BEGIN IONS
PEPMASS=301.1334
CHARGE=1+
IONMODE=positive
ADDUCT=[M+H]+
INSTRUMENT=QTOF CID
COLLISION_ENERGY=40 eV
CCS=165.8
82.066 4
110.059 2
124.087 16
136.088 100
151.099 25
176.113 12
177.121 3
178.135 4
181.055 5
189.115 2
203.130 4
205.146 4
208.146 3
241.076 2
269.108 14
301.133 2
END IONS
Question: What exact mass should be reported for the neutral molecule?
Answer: 300.1256
Question: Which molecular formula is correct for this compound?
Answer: C12H20N4O3S
Question: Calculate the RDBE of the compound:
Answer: 5
Question: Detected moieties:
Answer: methoxy; sulfonamide
Question: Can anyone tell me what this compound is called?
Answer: 1-(methoxymethyl)-N-({5H,6H,7H,8H-[1,2,4]triazolo[4,3-a]pyridin-3-yl}methyl)cyclopropane-1-sulfonamide
Question: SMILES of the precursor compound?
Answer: COCC1(S(=O)(=O)NCc2nnc3n2CCCC3)CC1
